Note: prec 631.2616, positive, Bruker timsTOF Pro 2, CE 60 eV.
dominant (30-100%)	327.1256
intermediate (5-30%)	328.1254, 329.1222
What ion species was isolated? [2M+Na]+. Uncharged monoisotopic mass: 304.1358. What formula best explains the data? C15H20N4OS.
